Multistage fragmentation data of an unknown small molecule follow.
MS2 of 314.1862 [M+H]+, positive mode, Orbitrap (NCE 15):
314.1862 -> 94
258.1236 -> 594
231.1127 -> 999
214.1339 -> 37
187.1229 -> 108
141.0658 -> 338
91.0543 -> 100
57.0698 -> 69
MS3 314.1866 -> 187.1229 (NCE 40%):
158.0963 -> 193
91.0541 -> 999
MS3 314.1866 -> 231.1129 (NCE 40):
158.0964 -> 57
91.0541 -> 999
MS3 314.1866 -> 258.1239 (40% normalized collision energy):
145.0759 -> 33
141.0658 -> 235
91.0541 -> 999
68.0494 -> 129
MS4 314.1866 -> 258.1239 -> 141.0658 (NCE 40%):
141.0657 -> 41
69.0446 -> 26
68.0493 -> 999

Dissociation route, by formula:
C18H24N3O2+ -(C6H9NO2)-> C12H15N2+
C18H24N3O2+ -(C5H9N)-> C13H15N2O2+
C18H24N3O2+ -(C4H8)-> C14H16N3O2+
{"formula": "C18H23N3O2", "smiles": "CC(C)(C)OC(=O)N1CC2CC1C(C#N)N2Cc1ccccc1"}
